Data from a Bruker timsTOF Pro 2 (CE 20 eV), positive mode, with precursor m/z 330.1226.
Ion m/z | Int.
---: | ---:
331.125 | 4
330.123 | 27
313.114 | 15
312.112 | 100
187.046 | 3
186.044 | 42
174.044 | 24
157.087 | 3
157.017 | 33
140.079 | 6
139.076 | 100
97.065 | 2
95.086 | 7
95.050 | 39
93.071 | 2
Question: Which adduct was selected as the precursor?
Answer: [M+H]+
Question: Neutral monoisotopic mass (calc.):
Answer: 329.1142
Question: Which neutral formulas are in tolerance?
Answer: C12H25ClFN3S2 (-2.8 ppm), C14H20ClN3O4 (+3.3 ppm), C11H24ClN3O4S (-6.9 ppm); 57 CHNOPSFCl formulas within 10 ppm
Question: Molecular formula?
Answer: C14H20ClN3O4
Question: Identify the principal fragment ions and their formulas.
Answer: 312.112 C14H19ClN3O3+; 186.044 C7H9ClN3O+; 157.017 C6H6ClN2O+; 139.076 C8H11O2+; 95.050 C6H7O+
Question: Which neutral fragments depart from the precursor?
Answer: H2O (water) to 312.112
Question: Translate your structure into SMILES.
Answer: Cc1c(Cl)c(C(=O)NCC(C(=O)O)C2CCOCC2)nn1C
